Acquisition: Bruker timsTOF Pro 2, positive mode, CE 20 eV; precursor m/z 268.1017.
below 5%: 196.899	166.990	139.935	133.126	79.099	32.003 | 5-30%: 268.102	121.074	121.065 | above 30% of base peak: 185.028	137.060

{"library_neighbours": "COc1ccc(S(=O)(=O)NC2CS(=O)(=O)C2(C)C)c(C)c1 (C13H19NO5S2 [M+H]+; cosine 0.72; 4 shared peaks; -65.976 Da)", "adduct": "[M+H-NH3]+", "formula": "C13H20N2O3S", "groups": "methoxy; primary amine; sulfonamide; benzene ring; pyrrolidine", "smiles": "NCC1CCCN1S(=O)(=O)c1ccc(OC)cc1C"}
